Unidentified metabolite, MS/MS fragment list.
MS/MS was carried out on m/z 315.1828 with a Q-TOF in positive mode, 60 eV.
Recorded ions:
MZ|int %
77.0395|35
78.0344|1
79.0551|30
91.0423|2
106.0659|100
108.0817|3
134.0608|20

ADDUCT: [M+H]+
NEUTRAL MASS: 314.1743
FORMULA: C17H22N4O2
RDBE: 9
SMILES: Cc1ccc(C(=O)NC2CCC(Cc3nnc(C)o3)C2)c(C)n1
